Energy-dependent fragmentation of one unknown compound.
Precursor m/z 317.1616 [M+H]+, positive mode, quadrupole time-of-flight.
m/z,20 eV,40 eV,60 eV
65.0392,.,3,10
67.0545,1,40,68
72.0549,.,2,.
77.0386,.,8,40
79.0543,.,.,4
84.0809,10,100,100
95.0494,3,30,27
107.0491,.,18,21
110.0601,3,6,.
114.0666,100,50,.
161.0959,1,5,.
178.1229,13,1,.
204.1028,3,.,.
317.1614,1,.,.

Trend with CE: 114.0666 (C4H8N3O+) dominant early, 84.0809 (C5H10N+) dominant late.
Question: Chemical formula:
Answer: C16H20N4O3
Question: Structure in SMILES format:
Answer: Cc1nc(CNC(=O)NC2CCCC2Oc2ccccc2)no1
